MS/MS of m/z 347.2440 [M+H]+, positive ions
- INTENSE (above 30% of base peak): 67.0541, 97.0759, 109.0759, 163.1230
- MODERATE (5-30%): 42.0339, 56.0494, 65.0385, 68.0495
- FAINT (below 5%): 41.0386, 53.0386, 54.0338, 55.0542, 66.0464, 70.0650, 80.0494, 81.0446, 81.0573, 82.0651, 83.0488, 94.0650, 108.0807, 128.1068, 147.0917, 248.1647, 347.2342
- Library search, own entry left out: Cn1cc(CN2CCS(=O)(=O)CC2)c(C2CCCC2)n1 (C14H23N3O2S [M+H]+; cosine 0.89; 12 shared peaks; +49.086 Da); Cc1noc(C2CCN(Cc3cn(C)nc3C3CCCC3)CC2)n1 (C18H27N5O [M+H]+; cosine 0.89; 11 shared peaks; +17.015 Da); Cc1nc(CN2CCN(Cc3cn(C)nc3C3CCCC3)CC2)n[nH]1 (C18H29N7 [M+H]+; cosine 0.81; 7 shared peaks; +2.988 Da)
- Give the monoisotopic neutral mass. 346.2369
- Formulas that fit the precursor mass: C19H30N4O2 (-0.4 ppm), C19H38OS2 (+0.9 ppm), C12H30N10S (-2.4 ppm); 9 CHNOPSFCl formulas within 5 ppm
- Identify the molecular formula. C19H30N4O2
- Assigned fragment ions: 163.1230 C10H15N2+; 109.0759 C6H9N2+; 97.0759 C5H9N2+
- Assigned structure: Cn1cc(CN2CCN(C(=O)C3CCCO3)CC2)c(C2CCCC2)n1
- Instrument: Orbitrap ID-X, MSn scans merged into one pseudo-MS2
- Which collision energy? stepped or merged NCE 20/30/40/60
